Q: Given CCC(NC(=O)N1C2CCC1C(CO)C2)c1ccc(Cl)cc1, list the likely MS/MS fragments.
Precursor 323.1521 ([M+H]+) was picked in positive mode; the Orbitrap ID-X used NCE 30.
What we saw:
n,m/e,Abundance
1,67.0540,6
2,93.0697,9
3,110.0963,4
4,111.0803,5
5,125.0152,6
6,128.1069,100
7,153.0466,6
8,154.0863,3
